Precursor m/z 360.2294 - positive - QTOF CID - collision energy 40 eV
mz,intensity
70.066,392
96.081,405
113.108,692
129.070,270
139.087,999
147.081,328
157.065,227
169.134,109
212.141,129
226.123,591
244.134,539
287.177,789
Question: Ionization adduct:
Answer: [M+H]+
Question: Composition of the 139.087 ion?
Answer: C7H11N2O+
Question: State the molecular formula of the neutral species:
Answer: C20H29N3O3
Question: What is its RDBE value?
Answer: 8
Question: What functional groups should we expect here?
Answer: amide, alcohol, tertiary amine, benzene ring, piperidine
Question: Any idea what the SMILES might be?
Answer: CN(C)C(=O)CN1CCC(NC(=O)C2(O)CCc3ccccc3C2)CC1
